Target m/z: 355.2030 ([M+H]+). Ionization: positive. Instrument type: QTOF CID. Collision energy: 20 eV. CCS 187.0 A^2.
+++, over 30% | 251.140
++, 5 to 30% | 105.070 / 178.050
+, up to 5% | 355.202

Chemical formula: C21H26N2O3
Write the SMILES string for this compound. CCCCN(C(=O)c1cc(C(N)=O)ccc1OC)C(C)c1ccccc1
